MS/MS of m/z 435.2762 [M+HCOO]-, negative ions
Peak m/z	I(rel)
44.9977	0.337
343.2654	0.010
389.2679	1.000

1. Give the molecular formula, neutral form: C24H38O4
2. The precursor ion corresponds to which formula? C25H39O6-
3. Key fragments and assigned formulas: 389.2679 C24H37O4-; 44.9977 CHO2-
4. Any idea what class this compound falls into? Steroids and steroid derivatives / Bile acids, alcohols and derivatives
5. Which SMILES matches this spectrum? CC(CCC(=O)O)C1CCC2C3C(=O)CC4CC(O)CCC4(C)C3CCC12C
6. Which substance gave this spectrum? 3a,7k-chenodeoxy-cholic-acid
7. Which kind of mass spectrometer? Orbitrap ID-X
8. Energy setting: 60% (normalized)
